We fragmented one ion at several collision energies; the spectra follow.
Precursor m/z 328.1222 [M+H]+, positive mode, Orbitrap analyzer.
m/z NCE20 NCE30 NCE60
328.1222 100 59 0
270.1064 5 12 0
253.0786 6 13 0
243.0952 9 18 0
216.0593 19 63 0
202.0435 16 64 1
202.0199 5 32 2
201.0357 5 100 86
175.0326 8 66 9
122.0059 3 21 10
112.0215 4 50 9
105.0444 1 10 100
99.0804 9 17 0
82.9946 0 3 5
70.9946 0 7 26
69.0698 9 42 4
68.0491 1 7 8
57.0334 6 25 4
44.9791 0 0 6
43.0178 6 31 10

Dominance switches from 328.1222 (C16H18N5OS+) to 105.0444 (C6H5N2+) across the collision energy range.
Question: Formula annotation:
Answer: C16H17N5OS
Question: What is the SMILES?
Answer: CCC1(Cn2cc(-c3csc(-c4ccccn4)n3)nn2)COC1
